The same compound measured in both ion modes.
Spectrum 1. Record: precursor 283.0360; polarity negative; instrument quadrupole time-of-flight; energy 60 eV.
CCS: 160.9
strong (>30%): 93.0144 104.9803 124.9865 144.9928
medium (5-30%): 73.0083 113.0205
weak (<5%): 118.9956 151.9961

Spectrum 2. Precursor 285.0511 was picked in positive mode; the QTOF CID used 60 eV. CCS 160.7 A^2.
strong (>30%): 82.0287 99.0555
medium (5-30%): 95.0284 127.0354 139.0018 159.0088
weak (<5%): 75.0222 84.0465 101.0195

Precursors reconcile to 284.0433 from 283.0360 as [M-H]-, 284.0438 from 285.0511 as [M+H]+.
{"formula": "C12H10F2N2O2S", "fragments": "from the [M+H]+ precursor, 159.0088 C7H5F2S+, 139.0018 C7H4FS+, 99.0555 C4H7N2O+, 95.0284 C6H4F+, 82.0287 C4H4NO+", "smiles": "Cc1cc(NC(=O)CSc2ccc(F)cc2F)on1", "name": "2-[(2,4-difluorophenyl)sulfanyl]-N-(3-methyl-1,2-oxazol-5-yl)acetamide"}
